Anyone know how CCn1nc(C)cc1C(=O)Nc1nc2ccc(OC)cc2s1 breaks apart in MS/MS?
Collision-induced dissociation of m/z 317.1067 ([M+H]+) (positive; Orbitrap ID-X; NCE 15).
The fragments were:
111.0916 58
137.0709 281
207.0224 237
317.1068 999
